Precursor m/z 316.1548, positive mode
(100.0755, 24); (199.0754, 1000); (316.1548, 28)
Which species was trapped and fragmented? [M+H]+. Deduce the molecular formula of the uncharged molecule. C18H21NO4. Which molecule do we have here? (3R,5S)-1-(2-ethoxynaphthalene-1-carbonyl)piperidine-3,5-diol. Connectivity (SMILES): CCOc1ccc2ccccc2c1C(=O)N1CC(O)CC(O)C1. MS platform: Orbitrap ID-X. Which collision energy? NCE 15%.
